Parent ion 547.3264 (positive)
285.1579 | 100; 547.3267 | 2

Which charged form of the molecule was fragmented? [2M+Na]+. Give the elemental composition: C15H22N2O2. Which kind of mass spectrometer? Bruker timsTOF Pro 2. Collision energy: 20 eV. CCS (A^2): 237.9.
